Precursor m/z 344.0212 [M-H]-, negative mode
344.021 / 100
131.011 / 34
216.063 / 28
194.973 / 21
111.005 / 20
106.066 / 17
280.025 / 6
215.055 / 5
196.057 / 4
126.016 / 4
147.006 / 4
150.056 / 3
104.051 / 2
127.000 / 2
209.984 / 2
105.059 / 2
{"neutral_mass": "345.0283", "formula": "C14H10F3NO4S", "precursor_ion": "C14H9F3NO4S-", "fragments": "280.025 C13H8F2NO2S-, 194.973 C6H2F3O2S-, 131.011 C6H2F3-, 111.005 C6HF2-, 106.066 C7H8N-", "groups": "carboxylic acid, aniline nitrogen, sulfonamide, benzene ring, aryl fluoride", "smiles": "Cc1ccc(NS(=O)(=O)c2cc(F)c(F)cc2F)cc1C(=O)O", "instrument": "Bruker timsTOF Pro 2", "collision_energy": "stepped 20/40/60 eV", "ccs": "168.2"}
